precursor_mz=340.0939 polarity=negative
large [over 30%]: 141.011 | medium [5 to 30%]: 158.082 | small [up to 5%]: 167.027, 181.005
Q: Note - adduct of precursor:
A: [M-H]-
Q: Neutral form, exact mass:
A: 341.1030
Q: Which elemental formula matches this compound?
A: C16H20ClNO5
Q: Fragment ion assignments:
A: 158.082 C7H12NO3-, 141.011 C7H6ClO-
Q: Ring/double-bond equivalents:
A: 7
Q: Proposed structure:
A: OC(=O)CN(C(=O)COc1cccc(Cl)c1C)C1CCOCC1
Q: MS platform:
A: Bruker timsTOF Pro 2
Q: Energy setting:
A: 40 eV
Q: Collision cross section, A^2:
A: 183.6
